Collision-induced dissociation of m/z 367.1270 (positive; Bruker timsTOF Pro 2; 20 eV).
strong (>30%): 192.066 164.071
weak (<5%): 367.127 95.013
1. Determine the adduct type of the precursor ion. [M+H]+
2. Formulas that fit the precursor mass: C18H17F3N2O3 (+1.6 ppm), C10H21F3N4O5S (+3.4 ppm), C8H25Cl2N8O2P (-4.9 ppm); 117 CHNOPSFCl formulas within 10 ppm
3. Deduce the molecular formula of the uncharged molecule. C18H17F3N2O3
4. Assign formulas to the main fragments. 192.066 C10H10NO3+, 164.071 C9H10NO2+, 95.013 C5H3O2+
5. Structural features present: amide; benzene ring; pyrrolidine; furan; trifluoromethyl
6. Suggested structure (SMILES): O=C(NCc1cccc(C(F)(F)F)c1)C1CCCN1C(=O)c1ccco1
